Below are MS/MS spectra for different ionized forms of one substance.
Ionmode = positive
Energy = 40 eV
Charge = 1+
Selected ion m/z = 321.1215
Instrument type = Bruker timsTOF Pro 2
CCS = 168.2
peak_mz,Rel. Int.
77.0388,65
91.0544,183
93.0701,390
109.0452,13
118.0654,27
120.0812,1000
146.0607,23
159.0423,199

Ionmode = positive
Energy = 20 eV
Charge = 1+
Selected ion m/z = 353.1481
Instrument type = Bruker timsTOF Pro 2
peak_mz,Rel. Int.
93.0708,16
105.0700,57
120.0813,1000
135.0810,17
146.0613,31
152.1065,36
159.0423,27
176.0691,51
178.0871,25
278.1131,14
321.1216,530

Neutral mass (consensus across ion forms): 352.1404 from 321.1215 as [M+H-CH3OH]+, 352.1408 from 353.1481 as [M+H]+
- Determine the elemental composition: C18H19F3N2O2
- Can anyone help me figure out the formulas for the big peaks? from the [M+H-CH3OH]+ precursor, 159.0423 C8H6F3+, 120.0812 C8H10N+, 93.0701 C7H9+, 91.0544 C7H7+, 77.0388 C6H5+
- What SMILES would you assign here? COCc1ccccc1CNC(=O)NCc1cccc(C(F)(F)F)c1
- Any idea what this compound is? 3-{[2-(methoxymethyl)phenyl]methyl}-1-{[3-(trifluoromethyl)phenyl]methyl}urea
